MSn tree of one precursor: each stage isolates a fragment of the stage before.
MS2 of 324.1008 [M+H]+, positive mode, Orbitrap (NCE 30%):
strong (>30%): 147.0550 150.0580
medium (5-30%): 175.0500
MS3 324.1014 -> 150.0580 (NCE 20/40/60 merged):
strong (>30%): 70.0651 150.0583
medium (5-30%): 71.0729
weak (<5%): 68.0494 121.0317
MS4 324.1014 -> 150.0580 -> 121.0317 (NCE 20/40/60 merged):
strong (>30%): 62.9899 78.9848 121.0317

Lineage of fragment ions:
C14H18N3O4S+ -(C9H6N2O2)-> C5H12NO2S+ -(CH3N)-> C4H9O2S+
{"formula": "C14H17N3O4S", "smiles": "CS(=O)(=O)C1CCN(C(=O)Cn2c(=O)[nH]c3ccccc32)C1"}
